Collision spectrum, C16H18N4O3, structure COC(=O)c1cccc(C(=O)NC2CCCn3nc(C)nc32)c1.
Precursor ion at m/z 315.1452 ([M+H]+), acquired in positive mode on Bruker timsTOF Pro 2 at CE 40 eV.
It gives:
[68.0498,10] (C4H6N+); [69.0451,5]; [75.0233,2] (C6H3+); [77.0385,4] (C6H5+); [103.0180,9] (C7H3O+); [107.0494,4] (C7H7O+); [120.0211,4] (C5H2N3O+); [135.0445,54] (C8H7O2+); [136.0874,88] (C7H10N3+); [163.0395,100] (C9H7O3+)
